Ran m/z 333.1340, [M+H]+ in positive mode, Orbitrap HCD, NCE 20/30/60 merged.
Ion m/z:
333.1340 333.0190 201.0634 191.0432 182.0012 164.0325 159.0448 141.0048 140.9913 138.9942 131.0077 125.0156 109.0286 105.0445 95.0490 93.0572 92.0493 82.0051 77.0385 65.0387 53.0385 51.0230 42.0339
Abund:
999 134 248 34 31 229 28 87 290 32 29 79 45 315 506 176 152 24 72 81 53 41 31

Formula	C19H16N4O2
Precursor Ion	C19H17N4O2+
Fragments	93.0572 C6H7N+; 92.0493 C6H6N+; 77.0385 C6H5+
Diagnostic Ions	77.0385 = phenyl
Rdbe	14
Groups	ketone, aniline nitrogen, benzene ring, furan
Name	(Chimeric precursor selection)
Smiles	c1(C(C)=O)nnc(-c2oc3ccccc3c2C)n1Nc1ccccc1
